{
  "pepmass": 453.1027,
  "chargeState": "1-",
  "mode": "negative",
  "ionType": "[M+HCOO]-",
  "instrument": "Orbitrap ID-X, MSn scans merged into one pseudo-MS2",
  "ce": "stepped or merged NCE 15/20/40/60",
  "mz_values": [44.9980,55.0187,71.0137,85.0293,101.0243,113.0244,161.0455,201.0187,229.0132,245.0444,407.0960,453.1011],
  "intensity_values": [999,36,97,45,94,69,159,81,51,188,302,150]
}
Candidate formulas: C15H22ClFN4O4S (+2.6 ppm), C19H20O10 (-2.8 ppm), C12H24F3N4O2PS2 (+3.6 ppm); 111 CHNOPSFCl formulas within 5 ppm. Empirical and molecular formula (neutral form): C19H20O10. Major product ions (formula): 407.0960 C19H19O10-, 245.0444 C13H9O5-, 44.9980 CHO2-. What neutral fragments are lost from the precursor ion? CH2O2 (formic acid from the adduct) to 407.0960. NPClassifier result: Polyketides > Chromanes. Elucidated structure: COc1c2ccoc2cc2oc(COC3OC(CO)C(O)C(O)C3O)cc(=O)c12. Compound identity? Khelloside.
